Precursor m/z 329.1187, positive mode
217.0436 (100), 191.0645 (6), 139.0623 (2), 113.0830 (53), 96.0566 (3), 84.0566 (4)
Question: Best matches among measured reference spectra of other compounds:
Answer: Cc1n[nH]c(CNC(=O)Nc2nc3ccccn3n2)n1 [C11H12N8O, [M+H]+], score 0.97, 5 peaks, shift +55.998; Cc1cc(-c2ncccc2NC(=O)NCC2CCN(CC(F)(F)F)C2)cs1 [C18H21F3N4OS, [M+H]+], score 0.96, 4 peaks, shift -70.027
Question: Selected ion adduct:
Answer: [M+H]+
Question: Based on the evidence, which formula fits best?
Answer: C15H16N6OS
Question: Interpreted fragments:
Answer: 217.0436 C11H9N2OS+; 191.0645 C10H11N2S+; 113.0830 C4H9N4+; 96.0566 C4H6N3+; 84.0566 C3H6N3+
Question: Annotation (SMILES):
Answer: Cc1ccccc1-c1cnc(NC(=O)NCc2ncnn2C)s1
Question: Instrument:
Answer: Bruker timsTOF Pro 2
Question: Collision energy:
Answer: 20 eV
Question: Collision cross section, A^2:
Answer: 180.6
